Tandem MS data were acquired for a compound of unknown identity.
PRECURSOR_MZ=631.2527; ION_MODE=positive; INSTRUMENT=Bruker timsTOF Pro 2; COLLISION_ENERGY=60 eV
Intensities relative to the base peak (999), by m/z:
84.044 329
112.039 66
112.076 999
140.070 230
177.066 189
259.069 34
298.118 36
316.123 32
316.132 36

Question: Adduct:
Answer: [2M+H]+
Question: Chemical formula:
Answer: C16H17N3O4
Question: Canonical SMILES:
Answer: CCN1CC(C(=O)Nc2cccc3c2C(=O)N(C)C3=O)CC1=O
